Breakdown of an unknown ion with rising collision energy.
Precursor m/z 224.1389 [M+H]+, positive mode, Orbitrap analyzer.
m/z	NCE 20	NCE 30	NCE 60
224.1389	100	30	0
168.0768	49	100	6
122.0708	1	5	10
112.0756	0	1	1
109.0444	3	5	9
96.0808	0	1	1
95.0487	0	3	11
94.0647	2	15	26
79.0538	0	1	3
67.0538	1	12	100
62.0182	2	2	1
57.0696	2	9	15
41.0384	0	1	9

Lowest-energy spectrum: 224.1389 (C11H18N3O2+) on top. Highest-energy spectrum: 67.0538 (C5H7+) on top.
1. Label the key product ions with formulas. 168.0768 C7H10N3O2+; 122.0708 C6H8N3+; 67.0538 C5H7+; 57.0696 C4H9+
2. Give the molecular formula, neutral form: C11H17N3O2
3. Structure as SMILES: CC(C)Cn1nnc2c1CC(C(=O)O)CC2
4. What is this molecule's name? 1-(2-methylpropyl)-4,5,6,7-tetrahydro-1H-1,2,3-benzotriazole-6-carboxylic acid
